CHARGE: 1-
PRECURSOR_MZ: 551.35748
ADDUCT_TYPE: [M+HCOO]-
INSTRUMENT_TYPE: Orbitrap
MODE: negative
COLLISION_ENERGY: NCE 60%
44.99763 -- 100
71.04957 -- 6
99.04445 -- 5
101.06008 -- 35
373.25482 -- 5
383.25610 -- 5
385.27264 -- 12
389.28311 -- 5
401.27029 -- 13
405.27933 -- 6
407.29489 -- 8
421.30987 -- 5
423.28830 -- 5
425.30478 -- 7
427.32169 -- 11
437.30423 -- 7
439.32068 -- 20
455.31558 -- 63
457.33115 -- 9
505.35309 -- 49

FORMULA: C30H50O6
CLASS: Lipids and lipid-like molecules / Prenol lipids
GROUPS: alcohol
SMILES: C12CC=C3C4CC(C)(C)C(O)C(O)C4(CO)C(O)CC3(C)C1(C)CCC1C(C)(CO)C(O)CCC12C
